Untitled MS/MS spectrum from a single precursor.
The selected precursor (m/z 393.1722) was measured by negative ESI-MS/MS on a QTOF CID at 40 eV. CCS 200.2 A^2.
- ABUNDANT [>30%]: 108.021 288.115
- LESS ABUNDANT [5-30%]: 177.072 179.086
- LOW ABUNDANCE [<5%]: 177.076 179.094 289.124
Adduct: [M-H]-
Formula: C22H23FN4O2
Smiles: O=C(Nc1ccn(CCc2ccncc2)n1)C1(c2ccc(F)cc2)CCOCC1
